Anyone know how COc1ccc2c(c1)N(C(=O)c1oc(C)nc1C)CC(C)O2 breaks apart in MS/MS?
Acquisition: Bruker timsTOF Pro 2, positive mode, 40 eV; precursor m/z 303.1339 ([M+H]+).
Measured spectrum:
84.0446 19 C4H6NO+
96.0451 72 C5H6NO+
124.0397 100 C6H6NO2+
138.0554 22 C7H8NO2+
150.0554 76 C8H8NO2+
162.0556 14 C9H8NO2+
163.0634 41 C9H9NO2+
164.0704 23 C9H10NO2+
178.0864 52 C10H12NO2+
190.0862 14 C11H12NO2+
191.0828 34
205.0720 34 C11H11NO3+
217.0625 38 C11H9N2O3+
219.0783 20 C11H11N2O3+
220.0935 17
231.0765 15 C12H11N2O3+
246.0996 21 C13H14N2O3+
275.1393 15 C15H19N2O3+
303.1352 18 C16H19N2O4+
CCS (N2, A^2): 170.3
